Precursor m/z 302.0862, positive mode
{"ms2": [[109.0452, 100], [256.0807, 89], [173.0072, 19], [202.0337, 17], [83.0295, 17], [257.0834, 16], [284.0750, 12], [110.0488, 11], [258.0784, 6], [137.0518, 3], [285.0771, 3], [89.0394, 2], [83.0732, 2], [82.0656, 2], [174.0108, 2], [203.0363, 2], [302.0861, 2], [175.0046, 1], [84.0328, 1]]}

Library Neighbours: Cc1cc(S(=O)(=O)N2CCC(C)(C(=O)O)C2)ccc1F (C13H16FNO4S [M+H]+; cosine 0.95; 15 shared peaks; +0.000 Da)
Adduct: [M+H]+
Candidate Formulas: C13H16FNO4S (+1.7 ppm), C8H11F4N5O3 (-2.9 ppm), C13H19NO3S2 (-5.7 ppm), C10H16N5O2PS (+8.9 ppm); 43 CHNOPSFCl formulas within 10 ppm
Formula: C13H16FNO4S
Precursor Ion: C13H17FNO4S+
Diagnostic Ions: 109.0452 = fluorobenzyl
Smiles: Cc1cc(F)cc(S(=O)(=O)N2CCCC(C(=O)O)C2)c1
Instrument: Bruker timsTOF Pro 2
Collision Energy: stepped 20/40/60 eV
Ccs: 160.7
